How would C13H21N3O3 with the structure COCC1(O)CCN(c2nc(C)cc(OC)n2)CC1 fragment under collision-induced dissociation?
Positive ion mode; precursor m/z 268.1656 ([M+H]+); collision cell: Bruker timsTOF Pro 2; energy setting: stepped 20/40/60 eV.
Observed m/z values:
- above 30% of base peak: 152.083 [C7H10N3O+] 218.130 [C12H16N3O+] 250.156 [C13H20N3O2+] 268.166 [C13H22N3O3+]
- 5-30%: 123.056 [C6H7N2O+] 206.130 [C11H16N3O+]
Ion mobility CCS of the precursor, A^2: 162.8
